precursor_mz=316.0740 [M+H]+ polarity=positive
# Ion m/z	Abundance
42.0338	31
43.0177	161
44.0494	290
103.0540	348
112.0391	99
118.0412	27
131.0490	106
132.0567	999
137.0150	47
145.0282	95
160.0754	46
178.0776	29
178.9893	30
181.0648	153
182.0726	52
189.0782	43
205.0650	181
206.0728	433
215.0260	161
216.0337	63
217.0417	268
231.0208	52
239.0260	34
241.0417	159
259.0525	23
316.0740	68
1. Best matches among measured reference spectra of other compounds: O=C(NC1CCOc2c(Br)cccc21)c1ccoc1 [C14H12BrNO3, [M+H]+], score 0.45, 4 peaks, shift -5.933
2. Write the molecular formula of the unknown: C17H14ClNO3
3. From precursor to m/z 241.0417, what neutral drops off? C2H5NO2
4. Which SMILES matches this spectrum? c1cc(Oc2ccccc2C2=C(O)CN(C)C2=O)ccc1Cl
5. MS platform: Orbitrap ID-X
6. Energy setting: NCE 45%
